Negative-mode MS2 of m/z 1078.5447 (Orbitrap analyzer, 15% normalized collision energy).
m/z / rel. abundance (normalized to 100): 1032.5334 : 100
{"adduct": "[M+HCOO]-", "neutral_mass": "1033.5458", "formula": "C50H83NO21", "fragments": "1032.5334 C50H82NO21-", "name": "Tomatine", "smiles": "CC1CCC2(NC1)OC1CC3C4CCC5CC(OC6OC(CO)C(OC7OC(CO)C(O)C(OC8OCC(O)C(O)C8O)C7OC7OC(CO)C(O)C(O)C7O)C(O)C6O)CCC5(C)C4CCC3(C)C1C2C", "reported_from": "Solanum lycopersicum, Solanum dulcamara, Solanum polyadenium, Solanum demissum and 16 more"}
